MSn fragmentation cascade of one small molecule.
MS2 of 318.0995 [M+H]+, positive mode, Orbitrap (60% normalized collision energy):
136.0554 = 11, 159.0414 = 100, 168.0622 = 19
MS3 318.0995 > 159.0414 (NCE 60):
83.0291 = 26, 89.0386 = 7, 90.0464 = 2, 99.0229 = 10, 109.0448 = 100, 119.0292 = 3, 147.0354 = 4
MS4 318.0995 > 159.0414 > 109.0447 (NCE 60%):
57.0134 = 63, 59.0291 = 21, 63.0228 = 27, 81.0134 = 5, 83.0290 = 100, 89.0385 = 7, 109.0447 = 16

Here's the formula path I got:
C12H15F3N5S+ -(C4H9N5S)-> C8H6F3+ -(CF2)-> C7H6F+
{"formula": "C12H14F3N5S", "smiles": "Cn1nnnc1SCCNCc1ccccc1C(F)(F)F"}
